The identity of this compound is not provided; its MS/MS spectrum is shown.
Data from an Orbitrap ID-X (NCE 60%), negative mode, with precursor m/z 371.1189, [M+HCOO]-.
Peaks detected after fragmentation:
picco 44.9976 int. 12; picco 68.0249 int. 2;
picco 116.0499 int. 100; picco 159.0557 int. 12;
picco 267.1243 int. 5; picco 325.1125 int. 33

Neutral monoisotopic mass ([M+HCOO]-): 371.1189 - 44.9982 = 326.1207 Da
Mass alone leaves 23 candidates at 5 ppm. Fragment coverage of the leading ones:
C17H18N4OS +1.7 ppm, 100%
C14H19FN4O2S -1.8 ppm, 97%
C16H20ClFN2O2 +3.0 ppm, 95%
C15H20FN2O3P +3.5 ppm, 99%
Consensus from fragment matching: C17H18N4OS (+1.7 ppm error, RDBE 11).
Interpretation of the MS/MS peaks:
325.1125 C17H17N4OS-, loss of formic acid from the adduct (CH2O2)
116.0499 C8H6N-, loss of C10H13N3O3S
Pretty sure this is O=C(NC1CCN(c2nccs2)CC1)c1ccc2cc[nH]c2c1 - formula checks out as C17H18N4OS.
